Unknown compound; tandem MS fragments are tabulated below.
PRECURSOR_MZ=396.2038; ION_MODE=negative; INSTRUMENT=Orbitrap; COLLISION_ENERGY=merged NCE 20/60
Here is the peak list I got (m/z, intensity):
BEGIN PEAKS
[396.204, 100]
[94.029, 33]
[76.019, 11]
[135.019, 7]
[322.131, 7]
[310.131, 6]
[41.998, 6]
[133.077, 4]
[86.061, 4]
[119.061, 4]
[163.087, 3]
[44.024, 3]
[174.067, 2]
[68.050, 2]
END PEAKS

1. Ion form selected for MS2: [M-H]-
2. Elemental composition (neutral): C21H27N5O3
3. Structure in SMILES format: CC1CN(c2ccc(NC(=O)c3ccc(N4CCOCC4)nc3)cn2)CC(C)O1
